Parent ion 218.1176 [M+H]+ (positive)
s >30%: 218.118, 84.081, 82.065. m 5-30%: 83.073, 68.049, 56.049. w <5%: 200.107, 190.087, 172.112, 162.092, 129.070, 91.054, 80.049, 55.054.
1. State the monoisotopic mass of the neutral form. 217.1103
2. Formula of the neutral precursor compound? C13H15NO2
3. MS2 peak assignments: 129.070 C10H9+, 84.081 C5H10N+, 83.073 C5H9N+, 82.065 C5H8N+, 68.049 C4H6N+, 56.049 C3H6N+, 55.054 C4H7+
4. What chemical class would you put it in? Indolizidines
5. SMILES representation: O=C1C=C2C=CC3CC2(O1)C1CCCCN31
6. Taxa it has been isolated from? Flueggea suffruticosa, Flueggea virosa, Margaritaria indica and 1 more
7. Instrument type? Orbitrap ID-X
8. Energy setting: NCE 20/45/60 merged
